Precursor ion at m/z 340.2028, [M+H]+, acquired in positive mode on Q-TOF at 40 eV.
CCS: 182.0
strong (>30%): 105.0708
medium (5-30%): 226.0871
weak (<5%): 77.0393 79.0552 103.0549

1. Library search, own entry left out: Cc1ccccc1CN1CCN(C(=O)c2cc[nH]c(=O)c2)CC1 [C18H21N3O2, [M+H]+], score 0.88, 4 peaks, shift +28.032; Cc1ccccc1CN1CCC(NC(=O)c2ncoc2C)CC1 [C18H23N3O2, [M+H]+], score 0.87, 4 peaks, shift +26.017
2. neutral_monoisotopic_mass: 339.1947
3. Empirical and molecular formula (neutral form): C20H25N3O2
4. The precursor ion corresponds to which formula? C20H26N3O2+
5. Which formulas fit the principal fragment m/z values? 226.0871 C14H12NO2+, 105.0708 C8H9+
6. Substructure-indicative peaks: 77.0393 = phenyl
7. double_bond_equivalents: 10
8. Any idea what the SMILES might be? c1cc(C)cc(Cn2cccc(C(=O)N3CCC(CNC)C3)c2=O)c1
